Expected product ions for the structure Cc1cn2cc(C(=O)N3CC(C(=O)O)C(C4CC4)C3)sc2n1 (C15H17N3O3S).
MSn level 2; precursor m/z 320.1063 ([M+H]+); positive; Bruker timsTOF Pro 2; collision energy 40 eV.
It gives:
strong (>30%): 139.033 [C6H7N2S+] 320.107 [C15H18N3O3S+] 167.028 [C7H7N2OS+]
medium (5-30%): 137.017 [C6H5N2S+] 115.033 234.070 [C11H12N3OS+] 95.061 194.039 [C8H8N3OS+]
weak (<5%): 154.087 [C8H12NO2+] 165.012 [C7H5N2OS+] 108.082 [C7H10N+] 93.071 [C7H9+]
Ion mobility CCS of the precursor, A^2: 178.1
